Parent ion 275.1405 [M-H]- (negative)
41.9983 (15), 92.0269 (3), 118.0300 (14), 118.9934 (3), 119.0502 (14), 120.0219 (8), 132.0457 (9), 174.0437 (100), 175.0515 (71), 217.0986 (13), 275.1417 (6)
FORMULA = C15H20N2O3
FRAGMENTS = 175.0515 C9H7N2O2-, 174.0437 C9H6N2O2-, 41.9983 CNO-
SMILES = CC(C)(O)C(C)(C)NC(=O)Cc1noc2ccccc12
INSTRUMENT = Orbitrap ID-X
COLLISION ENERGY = NCE 45
